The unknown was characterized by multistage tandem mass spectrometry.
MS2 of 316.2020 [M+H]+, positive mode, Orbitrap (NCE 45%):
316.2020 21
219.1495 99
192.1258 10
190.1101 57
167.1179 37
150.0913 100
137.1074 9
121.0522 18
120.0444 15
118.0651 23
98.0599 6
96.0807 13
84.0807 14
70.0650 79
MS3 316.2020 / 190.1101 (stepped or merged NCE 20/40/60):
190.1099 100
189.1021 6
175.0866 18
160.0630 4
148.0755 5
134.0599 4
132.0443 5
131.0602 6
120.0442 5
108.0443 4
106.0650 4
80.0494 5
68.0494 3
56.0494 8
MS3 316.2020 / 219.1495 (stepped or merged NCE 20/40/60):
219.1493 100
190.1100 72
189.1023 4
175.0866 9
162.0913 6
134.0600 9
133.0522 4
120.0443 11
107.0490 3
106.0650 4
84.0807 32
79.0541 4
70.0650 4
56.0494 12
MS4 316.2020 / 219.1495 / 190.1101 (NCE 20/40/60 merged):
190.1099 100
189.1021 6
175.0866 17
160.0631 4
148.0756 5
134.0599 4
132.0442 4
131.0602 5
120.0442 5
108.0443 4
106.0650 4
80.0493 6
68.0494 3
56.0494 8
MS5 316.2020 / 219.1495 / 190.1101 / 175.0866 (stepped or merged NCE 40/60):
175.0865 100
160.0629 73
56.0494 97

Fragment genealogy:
C18H26N3O2+, minus C7H12NO gives C11H14N2O+
C18H26N3O2+, minus C5H7NO gives C13H19N2O+, minus C2H5 gives C11H14N2O+, minus CH3 gives C10H11N2O+
Question: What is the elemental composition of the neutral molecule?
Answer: C18H25N3O2
Question: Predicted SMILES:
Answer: COc1ccccc1N1CCN(C2CCN(C3CC3)C2=O)CC1
